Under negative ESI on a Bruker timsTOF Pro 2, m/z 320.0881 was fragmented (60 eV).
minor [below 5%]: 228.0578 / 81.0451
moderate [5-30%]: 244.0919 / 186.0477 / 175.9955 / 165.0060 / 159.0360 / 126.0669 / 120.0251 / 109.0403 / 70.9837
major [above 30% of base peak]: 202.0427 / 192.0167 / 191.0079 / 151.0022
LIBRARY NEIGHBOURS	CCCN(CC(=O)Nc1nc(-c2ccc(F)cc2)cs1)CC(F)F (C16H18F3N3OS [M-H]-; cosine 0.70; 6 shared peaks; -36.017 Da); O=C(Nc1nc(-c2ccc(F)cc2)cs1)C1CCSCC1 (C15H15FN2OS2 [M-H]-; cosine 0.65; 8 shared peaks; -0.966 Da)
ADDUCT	[M-H]-
FORMULA	C15H16FN3O2S
FRAGMENTS	192.0167 C9H5FN2S-, 191.0079 C9H4FN2S-, 109.0403 C5H5N2O-
SMILES	CC(=O)NC(C)(C)C(=O)Nc1nc(-c2ccc(F)cc2)cs1
